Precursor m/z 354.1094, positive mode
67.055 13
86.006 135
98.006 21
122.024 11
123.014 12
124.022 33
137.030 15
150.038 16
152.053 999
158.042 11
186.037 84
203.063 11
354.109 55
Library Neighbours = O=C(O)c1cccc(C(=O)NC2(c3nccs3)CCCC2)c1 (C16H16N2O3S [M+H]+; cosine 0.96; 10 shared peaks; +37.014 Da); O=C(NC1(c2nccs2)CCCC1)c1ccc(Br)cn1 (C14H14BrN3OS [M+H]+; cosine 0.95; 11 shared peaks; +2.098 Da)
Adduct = [M+H]+
Formula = C16H17F2N3O2S
Smiles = FC(F)COc1ccc(C(=O)NC2(c3nccs3)CCCC2)cn1
Instrument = Bruker timsTOF Pro 2
Collision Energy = stepped 20/40/60 eV
